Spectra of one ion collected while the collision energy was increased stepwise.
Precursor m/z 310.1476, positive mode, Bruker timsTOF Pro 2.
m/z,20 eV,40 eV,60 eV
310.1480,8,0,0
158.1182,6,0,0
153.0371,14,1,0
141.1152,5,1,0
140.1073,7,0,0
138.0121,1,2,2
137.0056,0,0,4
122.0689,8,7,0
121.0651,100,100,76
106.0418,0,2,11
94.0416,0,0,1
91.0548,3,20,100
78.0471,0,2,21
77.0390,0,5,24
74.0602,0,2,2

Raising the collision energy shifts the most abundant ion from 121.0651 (C8H9O+) to 91.0548 (C7H7+).
Question: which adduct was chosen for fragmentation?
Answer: [M+H]+
Question: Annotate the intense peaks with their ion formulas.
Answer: 153.0371 C8H9OS+; 121.0651 C8H9O+; 106.0418 C7H6O+; 91.0548 C7H7+; 78.0471 C6H6+; 77.0390 C6H5+
Question: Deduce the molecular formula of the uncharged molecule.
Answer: C16H23NO3S
Question: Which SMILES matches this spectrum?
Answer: COc1cccc(CS(=O)C(C)C(=O)NC2CCCC2)c1
